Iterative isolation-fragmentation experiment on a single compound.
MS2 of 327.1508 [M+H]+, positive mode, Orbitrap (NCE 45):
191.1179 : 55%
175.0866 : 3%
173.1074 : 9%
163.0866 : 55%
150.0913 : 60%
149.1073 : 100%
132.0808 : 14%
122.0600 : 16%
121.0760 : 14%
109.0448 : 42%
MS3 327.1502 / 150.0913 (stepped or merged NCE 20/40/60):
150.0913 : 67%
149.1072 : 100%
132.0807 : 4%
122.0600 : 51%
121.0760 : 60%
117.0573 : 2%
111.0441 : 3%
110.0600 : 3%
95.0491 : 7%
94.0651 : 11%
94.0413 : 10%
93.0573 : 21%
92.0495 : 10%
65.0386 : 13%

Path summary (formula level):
C19H20FN2O2+, minus C10H8FNO gives C9H12NO+
formula	C19H19FN2O2
smiles	CC(=O)Nc1cccc2c1CCCN2C(=O)Cc1cccc(F)c1
